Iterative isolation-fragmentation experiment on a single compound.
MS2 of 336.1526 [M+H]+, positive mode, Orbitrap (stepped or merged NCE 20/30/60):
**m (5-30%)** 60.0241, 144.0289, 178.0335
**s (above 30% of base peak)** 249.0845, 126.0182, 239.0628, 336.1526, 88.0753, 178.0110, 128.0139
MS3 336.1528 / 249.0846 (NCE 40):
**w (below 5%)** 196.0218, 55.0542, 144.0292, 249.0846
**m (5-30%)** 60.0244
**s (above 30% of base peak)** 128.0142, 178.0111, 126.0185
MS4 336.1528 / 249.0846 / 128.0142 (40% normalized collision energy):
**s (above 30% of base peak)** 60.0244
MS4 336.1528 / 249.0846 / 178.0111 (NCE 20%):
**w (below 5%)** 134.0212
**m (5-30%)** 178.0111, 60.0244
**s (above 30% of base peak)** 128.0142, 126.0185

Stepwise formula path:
C14H21F3N3O3+, minus C4H9NO gives C10H12F3N2O2+, minus C4H9N gives C6H3F3NO2+
Which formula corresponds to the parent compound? C14H20F3N3O3
Deduced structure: Cc1noc(C(F)(F)F)c1C(=O)NCC(C)(C)N1CCOCC1
